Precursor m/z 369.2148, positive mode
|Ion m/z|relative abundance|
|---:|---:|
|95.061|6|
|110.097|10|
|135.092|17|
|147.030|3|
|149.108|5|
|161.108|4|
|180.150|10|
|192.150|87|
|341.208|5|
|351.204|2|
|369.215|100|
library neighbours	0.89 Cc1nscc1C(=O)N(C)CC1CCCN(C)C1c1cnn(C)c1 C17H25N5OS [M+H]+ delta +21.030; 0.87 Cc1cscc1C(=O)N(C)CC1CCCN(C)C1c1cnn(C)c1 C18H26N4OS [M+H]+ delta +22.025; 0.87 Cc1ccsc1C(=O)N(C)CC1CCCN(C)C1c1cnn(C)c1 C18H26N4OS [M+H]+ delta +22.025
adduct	[M+H]+
formula	C18H24N8O
smiles	CN(CC1CCCN(C)C1c1cnn(C)c1)C(=O)c1cnc2[nH]nnc2c1
instrument	Bruker timsTOF Pro 2
collision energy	20 eV
ccs	194.2
